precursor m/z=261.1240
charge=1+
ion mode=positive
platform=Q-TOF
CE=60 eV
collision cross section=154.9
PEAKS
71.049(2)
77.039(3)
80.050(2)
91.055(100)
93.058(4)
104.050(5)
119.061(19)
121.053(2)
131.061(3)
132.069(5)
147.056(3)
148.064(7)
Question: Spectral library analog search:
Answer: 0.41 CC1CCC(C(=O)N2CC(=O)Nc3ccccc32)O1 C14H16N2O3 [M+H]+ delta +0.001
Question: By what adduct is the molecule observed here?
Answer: [M+H]+
Question: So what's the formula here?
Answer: C14H16N2O3
Question: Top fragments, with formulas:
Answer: 148.064 C8H8N2O+, 132.069 C8H8N2+, 131.061 C8H7N2+, 119.061 C7H7N2+, 91.055 C7H7+
Question: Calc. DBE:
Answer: 8
Question: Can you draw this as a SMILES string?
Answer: COc1ccccc1Cc1noc(C2CCCO2)n1
